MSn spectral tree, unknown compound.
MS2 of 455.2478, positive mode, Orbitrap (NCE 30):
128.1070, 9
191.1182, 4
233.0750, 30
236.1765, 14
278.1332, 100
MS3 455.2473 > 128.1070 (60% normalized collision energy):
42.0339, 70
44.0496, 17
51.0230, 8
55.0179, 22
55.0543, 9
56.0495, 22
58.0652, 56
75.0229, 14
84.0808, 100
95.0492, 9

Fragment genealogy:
C25H35N4O2S+ -(C18H21N3OS)-> C7H14NO+
1. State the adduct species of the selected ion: [M+H]+
2. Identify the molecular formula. C25H34N4O2S
3. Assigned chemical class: Benzene and substituted derivatives / N-phenylthioureas
4. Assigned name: Tenovin-6
5. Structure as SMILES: CN(C)CCCCC(=O)Nc1ccc(NC(=S)NC(=O)c2ccc(C(C)(C)C)cc2)cc1
